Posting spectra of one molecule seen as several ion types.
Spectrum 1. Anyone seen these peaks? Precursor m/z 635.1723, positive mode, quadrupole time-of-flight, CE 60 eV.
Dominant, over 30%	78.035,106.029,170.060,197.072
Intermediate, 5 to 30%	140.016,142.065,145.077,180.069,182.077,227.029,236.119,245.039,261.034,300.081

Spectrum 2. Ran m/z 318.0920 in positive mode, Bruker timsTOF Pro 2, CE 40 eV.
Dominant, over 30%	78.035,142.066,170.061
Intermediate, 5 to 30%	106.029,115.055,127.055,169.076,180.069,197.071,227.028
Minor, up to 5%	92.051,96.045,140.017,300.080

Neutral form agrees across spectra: 317.0825 from 635.1723 as [2M+H]+, 317.0847 from 318.0920 as [M+H]+.
Chemical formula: C15H15N3O3S. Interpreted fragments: from the [2M+H]+ precursor, 197.072 C12H9N2O+; 140.016 C6H6NOS+; 106.029 C6H4NO+; 78.035 C5H4N+. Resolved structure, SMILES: O=C(Nc1cccc(S(=O)(=O)NC2CC2)c1)c1ccccn1.
